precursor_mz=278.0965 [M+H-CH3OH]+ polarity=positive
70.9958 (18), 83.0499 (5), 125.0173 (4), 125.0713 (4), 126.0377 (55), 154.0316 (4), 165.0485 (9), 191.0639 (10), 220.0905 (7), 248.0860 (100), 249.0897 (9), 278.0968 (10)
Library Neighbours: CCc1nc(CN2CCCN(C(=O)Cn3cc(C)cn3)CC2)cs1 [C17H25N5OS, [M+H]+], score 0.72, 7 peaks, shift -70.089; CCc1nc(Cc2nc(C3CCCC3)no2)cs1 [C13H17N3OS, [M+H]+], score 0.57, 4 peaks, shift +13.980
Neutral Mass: 309.1147
Candidate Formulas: C14H19N3O3S (+2.3 ppm), C7H19F3N5O3P (-7.5 ppm), C15H20NO4P (+7.9 ppm), C8H19ClF3N5O2 (-8.1 ppm); 36 CHNOPSFCl formulas within 10 ppm
Formula: C14H19N3O3S
Fragments: 248.0860 C12H14N3OS+, 220.0905 C11H14N3S+, 126.0377 C6H8NS+, 125.0713 C6H9N2O+, 83.0499 C5H7O+
Neutral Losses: CH2O (formaldehyde) to 248.0860
Smiles: CCc1nc(Cc2nc(C3(OC)CCOCC3)no2)cs1
Instrument: Bruker timsTOF Pro 2
Collision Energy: stepped 20/40/60 eV
Ccs: 159.1
